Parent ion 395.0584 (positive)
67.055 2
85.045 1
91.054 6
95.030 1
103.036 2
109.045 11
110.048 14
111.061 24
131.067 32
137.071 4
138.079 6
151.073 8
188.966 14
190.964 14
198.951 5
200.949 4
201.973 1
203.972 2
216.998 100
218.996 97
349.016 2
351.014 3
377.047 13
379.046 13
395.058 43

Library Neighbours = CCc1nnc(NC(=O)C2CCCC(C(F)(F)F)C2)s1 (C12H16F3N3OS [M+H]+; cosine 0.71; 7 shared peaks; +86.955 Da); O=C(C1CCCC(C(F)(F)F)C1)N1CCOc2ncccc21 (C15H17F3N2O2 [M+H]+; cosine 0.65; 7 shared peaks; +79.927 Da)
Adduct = [M+H]+
Formula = C15H18BrF3N2O2
Fragments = 377.047 C15H17BrF3N2O+; 216.998 C7H10BrN2O+; 188.966 C5H6BrN2O+; 151.073 C7H10F3+; 138.079 C7H10N2O+; 131.067 C7H9F2+; 111.061 C7H8F+; 109.045 C7H6F+
Smiles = CCn1cc(Br)c(=O)c(NC(=O)C2CCCCC2C(F)(F)F)c1
Name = rac-(1R,2R)-N-(5-bromo-1-ethyl-4-oxo-1,4-dihydropyridin-3-yl)-2-(trifluoromethyl)cyclohexane-1-carboxamide
Instrument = Bruker timsTOF Pro 2
Collision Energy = stepped 20/40/60 eV
Ccs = 179.6
